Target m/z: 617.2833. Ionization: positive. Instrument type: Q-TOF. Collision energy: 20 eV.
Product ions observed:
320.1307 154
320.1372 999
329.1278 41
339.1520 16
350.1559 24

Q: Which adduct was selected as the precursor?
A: [2M+Na]+
Q: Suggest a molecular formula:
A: C17H19N3O2
Q: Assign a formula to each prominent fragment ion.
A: 320.1372 C17H19N3NaO2+
